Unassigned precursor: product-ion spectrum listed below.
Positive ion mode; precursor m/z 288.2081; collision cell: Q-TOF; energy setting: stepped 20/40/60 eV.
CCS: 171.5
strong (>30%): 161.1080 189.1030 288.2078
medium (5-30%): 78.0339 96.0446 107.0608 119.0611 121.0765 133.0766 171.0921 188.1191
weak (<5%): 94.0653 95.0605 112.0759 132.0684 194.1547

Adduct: [M+H]+
Neutral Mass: 287.1998
Precursor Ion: C17H26N3O+
Fragments: 189.1030 C11H13N2O+; 188.1191 C11H14N3+; 161.1080 C10H13N2+; 133.0766 C8H9N2+; 121.0765 C7H9N2+; 107.0608 C6H7N2+; 96.0446 C5H6NO+; 78.0339 C5H4N+
Formula: C17H25N3O
Rdbe: 7
Groups: amide, aniline nitrogen, pyridine, piperidine
Smiles: O=C(NCC1CCCC1)C1CCCN(c2ccccn2)C1
